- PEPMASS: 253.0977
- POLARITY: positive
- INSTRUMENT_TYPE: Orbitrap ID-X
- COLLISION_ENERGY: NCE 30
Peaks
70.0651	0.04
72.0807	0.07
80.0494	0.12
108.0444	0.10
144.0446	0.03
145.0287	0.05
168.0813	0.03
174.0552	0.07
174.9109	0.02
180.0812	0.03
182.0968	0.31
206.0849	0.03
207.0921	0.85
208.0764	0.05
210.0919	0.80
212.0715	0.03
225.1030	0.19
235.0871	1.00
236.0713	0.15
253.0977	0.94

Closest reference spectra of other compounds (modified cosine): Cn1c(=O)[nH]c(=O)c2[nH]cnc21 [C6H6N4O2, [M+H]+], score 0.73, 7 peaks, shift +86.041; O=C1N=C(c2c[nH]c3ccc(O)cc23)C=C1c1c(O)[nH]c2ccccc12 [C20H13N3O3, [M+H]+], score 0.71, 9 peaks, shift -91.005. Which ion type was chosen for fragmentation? [M+H]+. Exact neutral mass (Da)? 252.0899. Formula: C15H12N2O2. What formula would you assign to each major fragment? 236.0713 C15H10NO2+, 235.0871 C15H11N2O+, 225.1030 C14H13N2O+, 210.0919 C14H12NO+, 207.0921 C14H11N2+, 182.0968 C13H12N+, 174.0552 C10H8NO2+, 80.0494 C5H6N+. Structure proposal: Cn1cccc1C=C1C(=O)NC(=O)c2ccccc21.
